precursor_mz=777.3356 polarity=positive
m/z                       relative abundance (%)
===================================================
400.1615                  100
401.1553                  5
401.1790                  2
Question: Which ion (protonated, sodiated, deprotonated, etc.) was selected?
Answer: [2M+Na]+
Question: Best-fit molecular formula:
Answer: C22H23N3O3
Question: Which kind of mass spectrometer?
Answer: Bruker timsTOF Pro 2
Question: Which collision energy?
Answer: 60 eV
Question: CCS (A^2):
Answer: 273.8
